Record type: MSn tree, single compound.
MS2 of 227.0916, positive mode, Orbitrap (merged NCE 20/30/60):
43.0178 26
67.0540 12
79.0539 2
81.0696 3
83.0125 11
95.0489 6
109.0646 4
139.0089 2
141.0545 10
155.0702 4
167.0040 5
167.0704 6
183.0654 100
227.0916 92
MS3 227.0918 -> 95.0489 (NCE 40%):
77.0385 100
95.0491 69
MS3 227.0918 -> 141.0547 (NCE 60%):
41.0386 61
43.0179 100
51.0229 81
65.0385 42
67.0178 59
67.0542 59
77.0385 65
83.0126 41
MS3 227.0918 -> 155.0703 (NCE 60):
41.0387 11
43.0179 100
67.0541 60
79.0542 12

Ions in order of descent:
C11H15O5+ -(C5H8O4)-> C6H7O+
C11H15O5+ -(C4H6O2)-> C7H9O3+
C11H15O5+ -(C3H4O2)-> C8H11O3+
The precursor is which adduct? [M+H]+. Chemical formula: C11H14O5. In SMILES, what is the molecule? Cc1c(O)c2c(oc1=O)C(C)(O)C(C)OC2.
